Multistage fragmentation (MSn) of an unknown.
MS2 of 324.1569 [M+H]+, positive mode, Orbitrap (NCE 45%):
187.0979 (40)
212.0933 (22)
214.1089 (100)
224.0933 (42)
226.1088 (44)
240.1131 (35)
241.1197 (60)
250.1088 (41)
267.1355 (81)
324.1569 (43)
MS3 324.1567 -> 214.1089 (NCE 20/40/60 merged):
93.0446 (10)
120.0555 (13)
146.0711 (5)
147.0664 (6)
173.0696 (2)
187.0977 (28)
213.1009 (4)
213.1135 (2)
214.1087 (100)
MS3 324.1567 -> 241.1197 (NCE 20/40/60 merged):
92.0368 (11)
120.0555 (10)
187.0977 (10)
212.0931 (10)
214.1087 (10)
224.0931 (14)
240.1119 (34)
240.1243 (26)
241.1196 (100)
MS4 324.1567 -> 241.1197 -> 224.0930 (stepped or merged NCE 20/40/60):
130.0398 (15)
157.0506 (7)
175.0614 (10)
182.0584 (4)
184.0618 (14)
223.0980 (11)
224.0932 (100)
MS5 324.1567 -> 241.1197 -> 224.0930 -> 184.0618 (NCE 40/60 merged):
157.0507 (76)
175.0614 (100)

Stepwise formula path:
C16H18N7O+ -(C4H5NO)-> C12H13N6+ -(H3N)-> C12H10N5+ -(C3H4)-> C9H6N5+
{"formula": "C16H17N7O", "smiles": "O=C1NCCC1n1cc(Nc2nccn3nc(C4CC4)cc23)cn1"}
